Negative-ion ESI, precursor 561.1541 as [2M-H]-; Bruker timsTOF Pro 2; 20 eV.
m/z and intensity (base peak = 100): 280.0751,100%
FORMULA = C14H16ClNO3
